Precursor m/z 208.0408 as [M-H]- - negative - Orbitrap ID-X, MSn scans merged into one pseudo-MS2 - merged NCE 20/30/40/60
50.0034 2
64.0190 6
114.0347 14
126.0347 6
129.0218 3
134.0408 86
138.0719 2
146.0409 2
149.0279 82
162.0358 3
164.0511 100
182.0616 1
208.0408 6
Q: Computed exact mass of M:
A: 209.0488
Q: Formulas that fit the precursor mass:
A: C5H9ClFN5O (+0.5 ppm), C6H7N7S (-1.4 ppm), C8H10F3NS (-2.5 ppm), C7H13Cl2N3 (-2.8 ppm), C10H8FNO3 (-3.6 ppm); 6 CHNOPSFCl formulas within 5 ppm
Q: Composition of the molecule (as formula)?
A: C10H8FNO3
Q: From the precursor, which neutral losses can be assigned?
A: CO2 (carbon dioxide) to 164.0511
Q: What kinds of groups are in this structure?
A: carboxylic acid; lactam; benzene ring; aryl fluoride
Q: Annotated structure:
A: O=C(O)CN1C(=O)Cc2cc(F)ccc21
